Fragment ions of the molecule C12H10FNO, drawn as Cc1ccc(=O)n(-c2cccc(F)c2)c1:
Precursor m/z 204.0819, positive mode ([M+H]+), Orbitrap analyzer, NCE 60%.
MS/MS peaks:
65.039 100
110.060 70 C6H8NO+
92.050 44 C6H6N+
204.082 10 C12H11FNO+
141.058 8 C10H7N+
161.064 5 C10H8FN+
156.081 5 C11H10N+
113.040 5
122.040 3
154.066 2 C11H8N+
75.023 2 C6H3+
